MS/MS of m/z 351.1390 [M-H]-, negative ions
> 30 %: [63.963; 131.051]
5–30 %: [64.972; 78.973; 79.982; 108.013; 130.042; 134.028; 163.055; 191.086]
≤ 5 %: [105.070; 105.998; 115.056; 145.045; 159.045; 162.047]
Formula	C17H24N2O4S
Fragments	163.055 C5H11N2O2S-; 131.051 C9H7O-; 79.982 H2NO2S-; 78.973 HNO2S-; 63.963 O2S-
Smiles	CCS(=O)(=O)NC1CCN(C(=O)C2(O)Cc3ccccc3C2)CC1
Name	N-[1-(2-hydroxy-2,3-dihydro-1H-indene-2-carbonyl)piperidin-4-yl]ethane-1-sulfonamide
Instrument	Bruker timsTOF Pro 2
Collision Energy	60 eV
Ccs	188.1
